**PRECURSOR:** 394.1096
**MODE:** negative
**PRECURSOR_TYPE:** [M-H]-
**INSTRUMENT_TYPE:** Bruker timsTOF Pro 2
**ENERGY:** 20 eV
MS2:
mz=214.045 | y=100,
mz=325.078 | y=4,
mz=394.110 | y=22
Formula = C18H17N7O2S
Smiles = O=C(Nc1c(-c2cccs2)nc2ccccn12)NC1COCC1n1ccnn1
Name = 1-[2-(thiophen-2-yl)imidazo[1,2-a]pyridin-3-yl]-3-[(3R,4S)-4-(1H-1,2,3-triazol-1-yl)oxolan-3-yl]urea
